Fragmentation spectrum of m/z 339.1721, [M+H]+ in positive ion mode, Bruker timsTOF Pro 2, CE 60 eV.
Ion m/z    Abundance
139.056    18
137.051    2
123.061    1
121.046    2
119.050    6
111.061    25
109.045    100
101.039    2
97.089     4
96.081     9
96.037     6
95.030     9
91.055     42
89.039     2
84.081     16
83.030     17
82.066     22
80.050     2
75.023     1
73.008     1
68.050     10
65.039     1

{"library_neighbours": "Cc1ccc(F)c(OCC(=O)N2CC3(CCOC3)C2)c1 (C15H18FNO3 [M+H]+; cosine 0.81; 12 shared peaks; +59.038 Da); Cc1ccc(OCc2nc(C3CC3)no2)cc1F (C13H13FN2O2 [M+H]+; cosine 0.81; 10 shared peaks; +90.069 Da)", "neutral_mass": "338.1642", "candidate_formulas": "C17H23FN2O4 (+1.9 ppm), C15H20F2N6O (-5.4 ppm), C15H31O4PS (-9.6 ppm); 44 CHNOPSFCl formulas within 10 ppm", "formula": "C17H23FN2O4", "name": "2-({1-[2-(2-fluoro-5-methylphenoxy)acetyl]piperidin-4-yl}(methyl)amino)acetic acid", "smiles": "O=C(O)CN(C)C1CCN(C(=O)COc2cc(C)ccc2F)CC1"}
